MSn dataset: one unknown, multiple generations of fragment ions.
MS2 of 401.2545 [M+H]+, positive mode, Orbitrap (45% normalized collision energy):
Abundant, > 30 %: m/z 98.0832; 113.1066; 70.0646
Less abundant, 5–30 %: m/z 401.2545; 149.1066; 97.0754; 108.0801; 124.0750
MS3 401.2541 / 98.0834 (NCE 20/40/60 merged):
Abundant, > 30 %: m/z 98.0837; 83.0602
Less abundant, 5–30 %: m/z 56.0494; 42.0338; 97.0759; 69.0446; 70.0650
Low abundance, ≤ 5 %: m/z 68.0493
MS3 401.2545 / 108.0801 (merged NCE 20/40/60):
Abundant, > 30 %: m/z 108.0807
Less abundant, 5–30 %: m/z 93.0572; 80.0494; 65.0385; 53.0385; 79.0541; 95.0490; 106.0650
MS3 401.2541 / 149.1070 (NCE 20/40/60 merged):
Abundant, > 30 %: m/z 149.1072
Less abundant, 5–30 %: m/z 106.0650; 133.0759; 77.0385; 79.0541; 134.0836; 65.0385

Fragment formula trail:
C22H33N4O3+, minus C17H23N2O3 gives C5H10N2+
C22H33N4O3+, minus C15H23N3O3 gives C7H10N+
C22H33N4O3+, minus C13H20N2O3 gives C9H13N2+
Give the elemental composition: C22H32N4O3
Structure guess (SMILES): CN1CCN(CC#CCOC2CCN(C(=O)c3noc4c3CCCC4)CC2)CC1
